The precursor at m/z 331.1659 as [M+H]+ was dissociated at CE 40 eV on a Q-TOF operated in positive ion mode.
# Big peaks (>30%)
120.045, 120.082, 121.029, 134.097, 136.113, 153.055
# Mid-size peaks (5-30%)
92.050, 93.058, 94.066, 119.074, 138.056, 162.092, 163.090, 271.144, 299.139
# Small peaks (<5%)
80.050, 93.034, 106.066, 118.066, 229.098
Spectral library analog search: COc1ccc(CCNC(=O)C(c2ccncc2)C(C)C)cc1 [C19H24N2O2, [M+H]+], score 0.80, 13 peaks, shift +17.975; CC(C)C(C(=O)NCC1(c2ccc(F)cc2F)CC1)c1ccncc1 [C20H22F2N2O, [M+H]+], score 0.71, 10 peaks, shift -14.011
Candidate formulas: C18H22N2O4 (+2.0 ppm), C16H27O5P (-3.0 ppm), C9H27N6O3PS (-5.1 ppm), C10H27ClN6O2S (-5.6 ppm), C9H21F3N8S (+7.3 ppm); 47 CHNOPSFCl formulas within 10 ppm
Molecular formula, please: C18H22N2O4
Formula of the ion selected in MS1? C18H23N2O4+
The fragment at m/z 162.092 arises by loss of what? C8H11NO3
Sum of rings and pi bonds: 9
Q: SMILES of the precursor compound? COC(=O)c1cc(CNC(=O)C(c2ccncc2)C(C)C)oc1C
